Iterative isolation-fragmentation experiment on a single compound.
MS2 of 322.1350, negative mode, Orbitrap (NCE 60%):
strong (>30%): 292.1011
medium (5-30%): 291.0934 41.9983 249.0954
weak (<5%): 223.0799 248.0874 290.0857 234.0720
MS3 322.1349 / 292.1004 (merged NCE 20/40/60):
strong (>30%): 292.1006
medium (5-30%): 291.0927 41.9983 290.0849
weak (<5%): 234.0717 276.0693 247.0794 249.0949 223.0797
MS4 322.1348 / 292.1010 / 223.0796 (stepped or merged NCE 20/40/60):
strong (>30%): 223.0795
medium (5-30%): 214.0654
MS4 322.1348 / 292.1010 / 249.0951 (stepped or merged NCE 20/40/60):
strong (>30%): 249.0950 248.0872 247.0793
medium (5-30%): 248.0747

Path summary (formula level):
C19H17FN3O-, minus CH4N gives C18H13FN2O-, minus C3H3NO gives C15H10FN-
C19H17FN3O-, minus CH4N gives C18H13FN2O-, minus CHNO gives C17H12FN-
adduct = [M-H]-
formula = C19H18FN3O
smiles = CNCc1ccc(-c2[nH]c3cc(F)cc4c3c2CCNC4=O)cc1
name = Rucaparib
